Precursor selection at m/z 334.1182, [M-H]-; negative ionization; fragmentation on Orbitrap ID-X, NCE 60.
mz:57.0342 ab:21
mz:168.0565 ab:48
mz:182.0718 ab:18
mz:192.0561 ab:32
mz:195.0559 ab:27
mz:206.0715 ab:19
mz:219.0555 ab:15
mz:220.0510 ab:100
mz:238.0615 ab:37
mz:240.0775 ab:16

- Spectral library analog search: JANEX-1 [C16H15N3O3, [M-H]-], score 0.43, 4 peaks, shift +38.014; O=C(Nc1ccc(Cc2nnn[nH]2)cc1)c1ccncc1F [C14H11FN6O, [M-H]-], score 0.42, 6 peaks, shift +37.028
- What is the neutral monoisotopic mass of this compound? 335.1270
- Anyone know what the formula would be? C19H17N3O3
- Fragment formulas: 238.0615 C13H8N3O2-, 220.0510 C13H6N3O-, 192.0561 C12H6N3-
- Best-matching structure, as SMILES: Cc1ccc(CNc2ncnc3ccc(-c4ccc(CO)o4)cc23)o1
